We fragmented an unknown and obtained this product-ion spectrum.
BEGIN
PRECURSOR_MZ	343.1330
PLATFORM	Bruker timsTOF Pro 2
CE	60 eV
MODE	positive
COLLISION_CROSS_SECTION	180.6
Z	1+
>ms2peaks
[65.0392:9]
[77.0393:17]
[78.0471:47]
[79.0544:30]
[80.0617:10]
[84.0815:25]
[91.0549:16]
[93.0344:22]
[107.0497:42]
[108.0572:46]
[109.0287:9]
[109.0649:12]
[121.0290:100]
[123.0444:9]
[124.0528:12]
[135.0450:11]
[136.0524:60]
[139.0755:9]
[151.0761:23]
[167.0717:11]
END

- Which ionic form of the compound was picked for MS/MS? [M+H]+
- Which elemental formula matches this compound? C15H22N2O5S
- Identify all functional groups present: lactam, methoxy, sulfonamide, benzene ring
- Annotated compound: 4,5-dimethoxy-2-methyl-N-(2-oxoazepan-3-yl)benzene-1-sulfonamide
- Suggested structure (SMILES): COc1cc(C)c(S(=O)(=O)NC2CCCCNC2=O)cc1OC
